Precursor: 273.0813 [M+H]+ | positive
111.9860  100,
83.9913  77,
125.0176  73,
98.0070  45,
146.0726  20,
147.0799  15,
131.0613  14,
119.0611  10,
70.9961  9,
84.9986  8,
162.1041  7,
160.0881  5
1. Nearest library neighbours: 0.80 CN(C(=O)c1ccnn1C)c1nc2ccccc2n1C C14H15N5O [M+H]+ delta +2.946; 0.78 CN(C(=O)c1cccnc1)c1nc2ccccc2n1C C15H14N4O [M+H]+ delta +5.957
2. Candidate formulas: C13H18ClO2P (+2.7 ppm), C13H12N4OS (+3.1 ppm), C9H17FO6S (+3.8 ppm), C9H20O5S2 (-4.4 ppm), C10H22ClO2PS (-9.7 ppm); 34 CHNOPSFCl formulas within 10 ppm
3. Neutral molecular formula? C13H12N4OS
4. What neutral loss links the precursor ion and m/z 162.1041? C4HNOS
5. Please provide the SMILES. CN(C(=O)c1cscn1)c1nc2ccccc2n1C
6. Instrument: Bruker timsTOF Pro 2
7. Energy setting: 60 eV
8. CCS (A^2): 155.8
